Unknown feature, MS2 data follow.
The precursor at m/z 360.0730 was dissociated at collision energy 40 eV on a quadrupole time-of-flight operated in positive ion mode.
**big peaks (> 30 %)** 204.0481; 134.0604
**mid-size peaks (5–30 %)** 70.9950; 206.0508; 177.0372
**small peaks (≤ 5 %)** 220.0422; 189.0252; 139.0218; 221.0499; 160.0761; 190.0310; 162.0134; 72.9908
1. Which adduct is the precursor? [M+H]+
2. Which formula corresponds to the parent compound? C18H17NO3S2
3. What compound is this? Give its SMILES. COc1ccc(-c2nc(CS(=O)(=O)c3ccc(C)cc3)cs2)cc1
